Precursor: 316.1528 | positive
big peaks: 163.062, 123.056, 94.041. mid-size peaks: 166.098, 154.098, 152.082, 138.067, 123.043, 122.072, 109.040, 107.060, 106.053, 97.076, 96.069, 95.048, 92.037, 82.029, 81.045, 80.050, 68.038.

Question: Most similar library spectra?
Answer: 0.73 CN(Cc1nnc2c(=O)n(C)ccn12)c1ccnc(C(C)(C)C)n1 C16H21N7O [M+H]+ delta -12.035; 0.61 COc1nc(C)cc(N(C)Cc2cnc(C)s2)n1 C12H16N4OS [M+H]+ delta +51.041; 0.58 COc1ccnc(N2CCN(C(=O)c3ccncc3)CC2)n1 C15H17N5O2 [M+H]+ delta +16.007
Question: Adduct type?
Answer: [M+H]+
Question: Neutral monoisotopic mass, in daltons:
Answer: 315.1444
Question: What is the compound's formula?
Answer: C14H17N7O2
Question: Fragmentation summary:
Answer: 163.062 C7H7N4O+, 138.067 C6H8N3O+, 123.056 C6H7N2O+
Question: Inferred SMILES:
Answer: COc1nc(C)cc(N(C)Cc2nnc3c(=O)n(C)ccn23)n1
Question: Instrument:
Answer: Bruker timsTOF Pro 2
Question: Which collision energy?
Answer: 60 eV
Question: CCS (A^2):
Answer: 176.9
